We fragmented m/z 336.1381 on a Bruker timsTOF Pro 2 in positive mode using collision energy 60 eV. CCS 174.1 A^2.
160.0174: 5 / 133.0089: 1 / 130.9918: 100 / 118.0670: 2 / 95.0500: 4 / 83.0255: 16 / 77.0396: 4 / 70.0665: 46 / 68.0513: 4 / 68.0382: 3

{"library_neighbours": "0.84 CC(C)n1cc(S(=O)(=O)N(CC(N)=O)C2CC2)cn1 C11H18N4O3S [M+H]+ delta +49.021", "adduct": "[M+H]+", "formula": "C16H21N3O3S", "smiles": "CC(C)n1cc(S(=O)(=O)N2CCC(Oc3ccccc3)C2)cn1"}
